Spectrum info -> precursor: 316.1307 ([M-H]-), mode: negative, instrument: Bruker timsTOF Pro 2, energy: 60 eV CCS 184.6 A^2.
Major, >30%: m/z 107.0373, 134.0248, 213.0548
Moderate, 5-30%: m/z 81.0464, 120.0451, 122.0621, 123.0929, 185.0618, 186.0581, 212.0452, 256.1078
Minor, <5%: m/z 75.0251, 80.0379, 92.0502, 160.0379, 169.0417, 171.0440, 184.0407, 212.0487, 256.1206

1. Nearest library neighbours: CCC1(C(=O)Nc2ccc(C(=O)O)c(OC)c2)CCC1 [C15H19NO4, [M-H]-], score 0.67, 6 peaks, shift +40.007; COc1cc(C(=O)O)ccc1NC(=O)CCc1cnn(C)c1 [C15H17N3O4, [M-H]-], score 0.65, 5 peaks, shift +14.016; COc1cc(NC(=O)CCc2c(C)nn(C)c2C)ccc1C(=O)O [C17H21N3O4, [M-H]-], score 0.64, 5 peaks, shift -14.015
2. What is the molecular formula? C16H19N3O4
3. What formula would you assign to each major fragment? 134.0248 C7H4NO2-, 107.0373 C6H5NO-, 81.0464 C4H5N2-
4. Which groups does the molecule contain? carboxylic acid; amide; methoxy; benzene ring; pyrazole
5. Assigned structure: N(C(=O)c1cn(C(C)C)nc1C)c1ccc(C(=O)O)c(OC)c1
6. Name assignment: 2-methoxy-4-[3-methyl-1-(propan-2-yl)-1H-pyrazole-4-amido]benzoic acid
